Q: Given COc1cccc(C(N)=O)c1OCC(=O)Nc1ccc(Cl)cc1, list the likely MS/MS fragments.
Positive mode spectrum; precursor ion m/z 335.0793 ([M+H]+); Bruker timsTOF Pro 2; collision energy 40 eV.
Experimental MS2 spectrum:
Product m/z: 77.039 93.034 105.058 108.022 133.053 136.017 140.027 151.040
Height: 25 21 26 30 78 50 460 1000
annotation: [C6H5+] [C6H5O+] [C7H7N+] - - - [C7H7ClN+] [C8H7O3+]
CCS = 179.0
